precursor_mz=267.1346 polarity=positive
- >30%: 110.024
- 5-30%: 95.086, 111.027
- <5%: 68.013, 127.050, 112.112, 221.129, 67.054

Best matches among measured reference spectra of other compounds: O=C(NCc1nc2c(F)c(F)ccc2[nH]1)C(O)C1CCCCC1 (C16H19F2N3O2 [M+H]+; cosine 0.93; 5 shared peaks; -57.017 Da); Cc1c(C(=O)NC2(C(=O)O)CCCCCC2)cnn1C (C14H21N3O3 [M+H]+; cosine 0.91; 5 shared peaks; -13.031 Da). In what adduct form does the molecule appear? [M+H]+. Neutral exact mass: 266.1267. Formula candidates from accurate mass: C13H18N2O4 (+2.5 ppm), C11H15FN6O (-6.8 ppm), C13H19ClN4 (-9.4 ppm), C12H21F2O2P (+9.8 ppm); 17 CHNOPSFCl formulas within 10 ppm. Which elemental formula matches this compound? C13H18N2O4. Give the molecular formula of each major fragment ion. 110.024 C5H4NO2+, 95.086 C7H11+, 68.013 C3H2NO+. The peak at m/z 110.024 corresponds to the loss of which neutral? C8H15NO2. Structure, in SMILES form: Cc1ocnc1C(=O)NC1(C(=O)O)CCC(C)CC1. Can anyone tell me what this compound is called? 4-methyl-1-(5-methyl-1,3-oxazole-4-amido)cyclohexane-1-carboxylic acid. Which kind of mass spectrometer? Bruker timsTOF Pro 2. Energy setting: 40 eV. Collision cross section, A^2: 156.3.
